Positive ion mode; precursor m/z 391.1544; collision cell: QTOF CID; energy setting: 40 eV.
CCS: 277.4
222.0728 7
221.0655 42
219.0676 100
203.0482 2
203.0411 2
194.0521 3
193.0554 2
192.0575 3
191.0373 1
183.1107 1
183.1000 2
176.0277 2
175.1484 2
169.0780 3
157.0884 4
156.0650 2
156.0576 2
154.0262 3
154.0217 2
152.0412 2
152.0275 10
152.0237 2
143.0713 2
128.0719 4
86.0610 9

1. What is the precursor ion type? [M+H]+
2. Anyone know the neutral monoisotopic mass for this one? 390.1459
3. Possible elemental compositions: C20H18F4N4 (+0.9 ppm), C19H23ClN4O3 (+3.2 ppm), C16H27Cl2F3N2O (+4.8 ppm), C11H28FN6O2PS2 (+8.8 ppm); 130 CHNOPSFCl formulas within 10 ppm
4. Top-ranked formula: C19H23ClN4O3
5. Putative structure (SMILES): C(C)(NC(=O)C1CC(O)CN1C(C)=O)c1cnn(-c2ccc(Cl)cc2)c1C
